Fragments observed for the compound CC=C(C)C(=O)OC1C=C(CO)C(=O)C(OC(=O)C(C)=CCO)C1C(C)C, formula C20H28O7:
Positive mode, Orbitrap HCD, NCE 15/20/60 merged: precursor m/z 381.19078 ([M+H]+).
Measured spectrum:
83.04882:100 55.05405:66 99.04375:61 71.04883:55 265.14342:39 165.09090:22 263.12778:17 247.13284:16 123.04376:13 95.04887:10 281.13892:8 137.09587:6 43.05414:5 41.03847:5 53.00196:4 91.05410:4 147.08025:3 53.03843:3 67.05389:3
